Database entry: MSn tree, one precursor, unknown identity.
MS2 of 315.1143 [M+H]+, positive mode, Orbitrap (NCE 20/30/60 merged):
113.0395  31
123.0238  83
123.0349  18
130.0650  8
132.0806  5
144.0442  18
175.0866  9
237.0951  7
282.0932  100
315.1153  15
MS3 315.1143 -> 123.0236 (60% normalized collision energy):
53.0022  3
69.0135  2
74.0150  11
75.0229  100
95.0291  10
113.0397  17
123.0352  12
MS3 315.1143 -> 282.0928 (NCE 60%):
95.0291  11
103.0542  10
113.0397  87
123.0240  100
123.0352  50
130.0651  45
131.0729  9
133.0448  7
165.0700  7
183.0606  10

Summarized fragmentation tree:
C17H16FN2O3+ -(C10H12N2O2)-> C7H4FO+
C17H16FN2O3+ -(H3NO)-> C17H13FNO2+
Q: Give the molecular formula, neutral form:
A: C17H15FN2O3
Q: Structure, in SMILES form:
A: c1(C=CC(=O)c2cccc(F)c2)cc(C=CC(=O)NO)n(C)c1
